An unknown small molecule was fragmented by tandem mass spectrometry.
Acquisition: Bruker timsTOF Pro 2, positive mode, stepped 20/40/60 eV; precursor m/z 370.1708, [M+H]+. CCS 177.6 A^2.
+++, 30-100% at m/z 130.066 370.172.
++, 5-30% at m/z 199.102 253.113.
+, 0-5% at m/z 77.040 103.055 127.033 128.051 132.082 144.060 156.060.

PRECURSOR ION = C19H24N5OS+
FORMULA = C19H23N5OS
SMILES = CCc1nsc(N2CCN(C(=O)CCn3ccc4ccccc43)CC2)n1
NAME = 1-[4-(3-ethyl-1,2,4-thiadiazol-5-yl)piperazin-1-yl]-3-(1H-indol-1-yl)propan-1-one
